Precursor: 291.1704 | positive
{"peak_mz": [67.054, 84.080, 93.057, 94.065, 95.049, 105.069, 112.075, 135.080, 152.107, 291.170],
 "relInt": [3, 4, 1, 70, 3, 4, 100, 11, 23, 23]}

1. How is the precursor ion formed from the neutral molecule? [M+H]+
2. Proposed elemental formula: C16H22N2O3
3. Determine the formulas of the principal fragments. 152.107 C9H14NO+; 135.080 C9H11O+; 112.075 C6H10NO+; 105.069 C8H9+; 94.065 C6H8N+
4. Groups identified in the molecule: amide, methoxy, secondary amine, benzene ring, pyrrolidine
5. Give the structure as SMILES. COc1cccc(CCNC(=O)C2CC3OCCC3N2)c1
6. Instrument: Orbitrap ID-X
7. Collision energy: NCE 20/30/60 merged
